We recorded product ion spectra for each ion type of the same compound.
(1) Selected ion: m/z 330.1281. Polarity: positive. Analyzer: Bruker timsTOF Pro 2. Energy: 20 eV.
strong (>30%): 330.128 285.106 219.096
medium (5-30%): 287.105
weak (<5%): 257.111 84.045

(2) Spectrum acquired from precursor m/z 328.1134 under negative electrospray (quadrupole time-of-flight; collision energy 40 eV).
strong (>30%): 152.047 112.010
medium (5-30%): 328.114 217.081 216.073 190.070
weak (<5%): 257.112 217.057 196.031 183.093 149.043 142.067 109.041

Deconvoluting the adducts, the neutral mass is 329.1208 from 330.1281 as [M+H]+, 329.1207 from 328.1134 as [M-H]-.
What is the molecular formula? C17H19N3O2S. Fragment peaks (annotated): from the [M-H]- precursor, 217.081 C12H13N2S-, 216.073 C12H12N2S-, 196.031 C8H8N2O2S-, 190.070 C11H12NS-, 112.010 C4H4N2S-. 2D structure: Cc1cccc(Cc2sc(NC(=O)C3CCC(=O)N3)nc2C)c1.
